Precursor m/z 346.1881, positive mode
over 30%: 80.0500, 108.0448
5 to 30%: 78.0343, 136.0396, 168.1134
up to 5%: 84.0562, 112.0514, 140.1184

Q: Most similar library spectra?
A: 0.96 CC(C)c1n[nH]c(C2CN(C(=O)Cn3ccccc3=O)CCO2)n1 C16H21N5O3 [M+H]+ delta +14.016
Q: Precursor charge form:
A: [M+H]+
Q: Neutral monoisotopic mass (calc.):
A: 345.1801
Q: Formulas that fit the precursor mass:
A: C17H23N5O3 (+2.1 ppm), C13H28FNO8 (+2.7 ppm), C16H27NO7 (+6.0 ppm); 37 CHNOPSFCl formulas within 10 ppm
Q: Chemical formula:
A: C17H23N5O3
Q: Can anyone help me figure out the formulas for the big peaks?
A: 168.1134 C8H14N3O+, 136.0396 C7H6NO2+, 108.0448 C6H6NO+, 80.0500 C5H6N+, 78.0343 C5H4N+
Q: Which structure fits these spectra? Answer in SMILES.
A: CC(C)(C)c1n[nH]c(C2CN(C(=O)Cn3ccccc3=O)CCO2)n1
Q: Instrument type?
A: Bruker timsTOF Pro 2
Q: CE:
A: 60 eV
Q: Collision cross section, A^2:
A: 176.1
